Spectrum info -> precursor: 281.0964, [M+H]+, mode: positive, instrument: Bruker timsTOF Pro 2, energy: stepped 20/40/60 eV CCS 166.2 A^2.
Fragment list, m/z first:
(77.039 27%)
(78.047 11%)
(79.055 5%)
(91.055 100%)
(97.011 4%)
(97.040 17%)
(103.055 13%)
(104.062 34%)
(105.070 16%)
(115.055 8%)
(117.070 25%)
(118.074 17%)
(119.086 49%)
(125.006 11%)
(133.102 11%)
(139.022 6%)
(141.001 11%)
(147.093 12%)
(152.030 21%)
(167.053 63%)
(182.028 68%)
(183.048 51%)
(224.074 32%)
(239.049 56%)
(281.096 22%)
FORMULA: C13H16N2O3S
SMILES: c1cc(S(=O)(=O)Cc2nonc2C)ccc1C(C)C
